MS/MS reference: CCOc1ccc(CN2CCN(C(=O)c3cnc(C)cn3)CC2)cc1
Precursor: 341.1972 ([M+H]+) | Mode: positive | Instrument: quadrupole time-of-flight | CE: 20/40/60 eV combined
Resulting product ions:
77.040	64	C6H5+
107.050	999	C7H7O+
135.082	779	C9H11O+
